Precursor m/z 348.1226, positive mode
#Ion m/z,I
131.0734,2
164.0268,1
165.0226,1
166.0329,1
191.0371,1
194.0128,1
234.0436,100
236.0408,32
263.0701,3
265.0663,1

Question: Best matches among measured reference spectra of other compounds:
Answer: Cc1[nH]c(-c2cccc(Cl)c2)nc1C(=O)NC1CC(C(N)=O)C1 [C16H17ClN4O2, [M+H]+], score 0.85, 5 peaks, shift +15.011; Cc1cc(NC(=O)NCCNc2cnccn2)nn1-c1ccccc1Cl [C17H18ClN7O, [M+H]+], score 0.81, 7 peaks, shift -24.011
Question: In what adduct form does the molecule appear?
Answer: [M+H]+
Question: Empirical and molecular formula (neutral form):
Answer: C16H18ClN5O2
Question: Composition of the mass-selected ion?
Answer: C16H19ClN5O2+
Question: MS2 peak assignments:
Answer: 234.0436 C11H9ClN3O+
Question: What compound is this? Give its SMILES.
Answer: CCN1CN(C(=O)Nc2cc(C)n(-c3cccc(Cl)c3)n2)CC1=O
Question: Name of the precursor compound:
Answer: N-[1-(3-chlorophenyl)-5-methyl-1H-pyrazol-3-yl]-3-ethyl-4-oxoimidazolidine-1-carboxamide
Question: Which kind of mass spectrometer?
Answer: Bruker timsTOF Pro 2
Question: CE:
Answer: 40 eV
Question: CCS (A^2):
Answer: 190.1
